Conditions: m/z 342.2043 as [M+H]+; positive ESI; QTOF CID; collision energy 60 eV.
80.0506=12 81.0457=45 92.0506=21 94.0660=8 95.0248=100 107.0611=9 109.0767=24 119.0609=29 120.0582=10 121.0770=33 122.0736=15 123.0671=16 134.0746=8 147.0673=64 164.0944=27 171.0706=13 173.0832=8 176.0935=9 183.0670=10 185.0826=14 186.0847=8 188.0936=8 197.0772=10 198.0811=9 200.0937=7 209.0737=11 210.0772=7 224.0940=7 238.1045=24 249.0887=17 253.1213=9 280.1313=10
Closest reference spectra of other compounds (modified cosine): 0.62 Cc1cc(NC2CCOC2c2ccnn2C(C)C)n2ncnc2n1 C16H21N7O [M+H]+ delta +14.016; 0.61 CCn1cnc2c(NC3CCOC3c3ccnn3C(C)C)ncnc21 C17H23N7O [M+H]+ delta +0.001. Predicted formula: C17H23N7O. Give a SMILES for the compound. Cc1nc(NC2CCOC2c2ccnn2C(C)C)c2cnn(C)c2n1.
